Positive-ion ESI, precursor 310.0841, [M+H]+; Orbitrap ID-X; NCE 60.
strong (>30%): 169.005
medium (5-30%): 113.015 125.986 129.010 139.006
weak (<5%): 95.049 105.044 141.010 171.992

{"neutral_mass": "309.0768", "precursor_ion": "C15H17ClNO4+", "fragments": "169.005 C8H6ClO2+, 129.010 C6H6ClO+, 125.986 C6H3ClO+", "formula": "C15H16ClNO4", "rdbe": "8", "groups": "amide; methoxy; benzene ring; furan; aryl chloride", "smiles": "COc1ccc(Cl)cc1C(=O)NCC(OC)c1ccco1"}
